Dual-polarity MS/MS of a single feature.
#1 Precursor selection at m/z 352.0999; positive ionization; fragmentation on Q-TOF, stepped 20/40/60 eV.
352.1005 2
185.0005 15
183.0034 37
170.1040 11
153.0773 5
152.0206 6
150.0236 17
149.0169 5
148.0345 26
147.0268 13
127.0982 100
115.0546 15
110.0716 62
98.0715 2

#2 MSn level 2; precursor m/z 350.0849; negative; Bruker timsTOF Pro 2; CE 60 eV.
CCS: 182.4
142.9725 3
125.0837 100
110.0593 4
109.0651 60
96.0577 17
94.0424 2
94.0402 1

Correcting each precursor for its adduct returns 351.0926 from 352.0999 as [M+H]+, 351.0922 from 350.0849 as [M-H]-.
1. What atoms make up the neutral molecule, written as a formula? C15H18ClN5OS
2. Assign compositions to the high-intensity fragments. from the [M-H]- precursor, 125.0837 C5H9N4-; 96.0577 C4H6N3-
3. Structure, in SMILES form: CCc1nc(CNC(=O)NC2CCSc3ccc(Cl)cc32)n[nH]1
